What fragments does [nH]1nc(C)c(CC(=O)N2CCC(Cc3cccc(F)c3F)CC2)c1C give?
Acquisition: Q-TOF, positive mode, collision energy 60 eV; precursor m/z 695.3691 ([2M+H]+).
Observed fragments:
106.065 134 C7H8N+
109.076 186 C6H9N2+
212.125 284 C12H16F2N+
348.189 999 C19H24F2N3O+
Collision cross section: 277.4
